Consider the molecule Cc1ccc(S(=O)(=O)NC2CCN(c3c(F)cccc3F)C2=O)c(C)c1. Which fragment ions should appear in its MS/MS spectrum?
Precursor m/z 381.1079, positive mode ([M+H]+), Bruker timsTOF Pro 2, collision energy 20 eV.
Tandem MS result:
intense (above 30% of base peak): [105.071 153.038 169.033 211.069 [C10H9F2N2O+] 381.109 [C18H19F2N2O3S+]]
moderate (5-30%): [125.043 142.047 [C7H6F2N+] 275.031 363.099 [C18H17F2N2O2S+]]
Collision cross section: 184.0
